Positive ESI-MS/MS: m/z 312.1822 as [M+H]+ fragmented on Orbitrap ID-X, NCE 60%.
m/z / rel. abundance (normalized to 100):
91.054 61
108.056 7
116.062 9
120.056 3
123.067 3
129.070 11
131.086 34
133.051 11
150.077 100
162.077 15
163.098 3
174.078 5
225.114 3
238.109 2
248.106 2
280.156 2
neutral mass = 311.1746
precursor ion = C17H22N5O+
fragments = 162.077 C7H8N5+; 150.077 C6H8N5+; 133.051 C6H5N4+; 131.086 C10H11+; 91.054 C7H7+
formula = C17H21N5O
rdbe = 10
groups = methoxy; aniline nitrogen; benzene ring; imidazole; pyrimidine
smiles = CCC(CNc1ncnc2c1ncn2C)(OC)c1ccccc1
